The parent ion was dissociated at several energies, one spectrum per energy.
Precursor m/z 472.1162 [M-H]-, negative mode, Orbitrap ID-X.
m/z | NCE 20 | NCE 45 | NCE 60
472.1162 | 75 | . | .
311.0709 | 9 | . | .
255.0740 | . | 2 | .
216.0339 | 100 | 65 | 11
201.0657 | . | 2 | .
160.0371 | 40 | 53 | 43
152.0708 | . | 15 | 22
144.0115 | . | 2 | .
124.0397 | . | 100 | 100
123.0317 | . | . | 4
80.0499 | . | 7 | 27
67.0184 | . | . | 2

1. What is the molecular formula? C20H22F3N3O5S
2. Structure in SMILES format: CCOC(=O)c1cc(S(=O)(=O)N2CCCC2C(=O)Nc2cccc(C(F)(F)F)c2)cn1C
3. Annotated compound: ETHYL 1-METHYL-4-[(2-{[3-(TRIFLUOROMETHYL)PHENYL]CARBAMOYL}PYRROLIDIN-1-YL)SULFONYL]-1H-PYRROLE-2-CARBOXYLATE
